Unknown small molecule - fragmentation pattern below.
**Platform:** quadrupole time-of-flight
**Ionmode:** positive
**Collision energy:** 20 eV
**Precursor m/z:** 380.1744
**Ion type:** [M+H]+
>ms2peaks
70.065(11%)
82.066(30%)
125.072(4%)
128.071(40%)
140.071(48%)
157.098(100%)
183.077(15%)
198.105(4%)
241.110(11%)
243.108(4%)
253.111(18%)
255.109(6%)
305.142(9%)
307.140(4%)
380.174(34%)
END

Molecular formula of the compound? C19H26ClN3O3
Which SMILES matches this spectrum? N1C(=O)COC12CCN(C(=O)NCC(c1ccc(Cl)cc1)C(C)C)CC2
